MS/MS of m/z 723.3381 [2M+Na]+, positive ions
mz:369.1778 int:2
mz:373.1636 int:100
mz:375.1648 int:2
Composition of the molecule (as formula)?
C20H22N4O2
Which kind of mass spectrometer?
Bruker timsTOF Pro 2
Energy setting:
40 eV
CCS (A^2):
268.1
